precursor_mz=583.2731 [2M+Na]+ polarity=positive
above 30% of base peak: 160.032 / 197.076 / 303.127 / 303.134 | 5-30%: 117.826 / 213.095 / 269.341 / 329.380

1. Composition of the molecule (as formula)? C14H20N2O4
2. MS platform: Bruker timsTOF Pro 2
3. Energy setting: 60 eV
4. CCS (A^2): 239.6
